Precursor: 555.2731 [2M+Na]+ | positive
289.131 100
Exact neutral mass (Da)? 266.1419
Anyone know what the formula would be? C17H18N2O
Instrument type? Bruker timsTOF Pro 2
Which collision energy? 20/40/60 eV combined
CCS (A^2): 243.5
